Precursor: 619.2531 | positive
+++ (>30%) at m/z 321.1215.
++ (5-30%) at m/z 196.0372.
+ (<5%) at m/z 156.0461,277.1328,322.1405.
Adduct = [2M+Na]+
Formula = C17H18N2O3
Precursor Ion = C34H36N4NaO6+
Fragments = 321.1215 C17H18N2NaO3+
Smiles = CC1CCC(C(=O)O)CN1C(=O)c1cccc2cccnc12
Instrument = Bruker timsTOF Pro 2
Collision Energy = 60 eV
Ccs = 237.7
